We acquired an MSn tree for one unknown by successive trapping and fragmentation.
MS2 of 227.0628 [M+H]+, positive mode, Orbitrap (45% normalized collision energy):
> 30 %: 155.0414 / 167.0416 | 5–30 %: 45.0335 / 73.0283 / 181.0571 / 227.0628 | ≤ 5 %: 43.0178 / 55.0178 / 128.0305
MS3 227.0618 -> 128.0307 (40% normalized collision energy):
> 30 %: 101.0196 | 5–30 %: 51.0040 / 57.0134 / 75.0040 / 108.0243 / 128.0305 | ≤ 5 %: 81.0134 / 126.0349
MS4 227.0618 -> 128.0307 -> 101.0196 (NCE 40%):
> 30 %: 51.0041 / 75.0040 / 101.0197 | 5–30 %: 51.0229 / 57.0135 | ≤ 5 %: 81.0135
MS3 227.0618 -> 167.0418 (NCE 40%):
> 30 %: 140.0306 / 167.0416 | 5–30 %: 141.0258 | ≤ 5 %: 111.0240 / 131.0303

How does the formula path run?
C10H9F2N2O2+ -(C2H4O2)-> C8H5F2N2+
Question: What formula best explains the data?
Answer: C10H8F2N2O2
Question: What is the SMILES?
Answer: c12cc(F)c(F)cc1n(CCC(=O)O)cn2
